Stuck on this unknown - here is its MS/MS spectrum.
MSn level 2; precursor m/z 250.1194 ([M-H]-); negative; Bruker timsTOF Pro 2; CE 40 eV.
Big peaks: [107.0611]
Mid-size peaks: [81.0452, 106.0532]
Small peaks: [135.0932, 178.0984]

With [M-H]- as the ion type, we get M = 250.1194 + 1.0073 = 251.1267.
Formula: C12H17N3O3, -1.3 ppm, RDBE 6 (one of 9 candidates at 10 ppm).
Fragment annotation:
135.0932 C8H11N2-, loss of C4H5NO3
107.0611 C6H7N2-, loss of C6H9NO3
106.0532 C6H6N2-, loss of C6H10NO3
81.0452 C4H5N2-, loss of C8H11NO3
Fragment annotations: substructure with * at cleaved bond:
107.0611 *C(*)c1nccn1CC
106.0532 *C(*)c1nccn1CC
81.0452 *Cn1ccnc1*
Compound: rac-(2R,3R)-1-ethyl-2-(1-ethyl-1H-imidazol-2-yl)-5-oxopyrrolidine-3-carboxylic acid. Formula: C12H17N3O3. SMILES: CCN1C(=O)CC(C(=O)O)C1c1nccn1CC.
